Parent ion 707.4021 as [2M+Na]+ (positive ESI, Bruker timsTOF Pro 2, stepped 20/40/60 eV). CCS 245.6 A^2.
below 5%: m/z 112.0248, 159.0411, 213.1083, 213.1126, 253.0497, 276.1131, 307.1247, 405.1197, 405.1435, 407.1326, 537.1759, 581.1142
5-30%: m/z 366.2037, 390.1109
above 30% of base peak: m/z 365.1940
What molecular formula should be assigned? C19H26N4O2
What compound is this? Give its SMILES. COc1cccc(CN2CCCC2c2ccc(N(C)C)nn2)c1OC
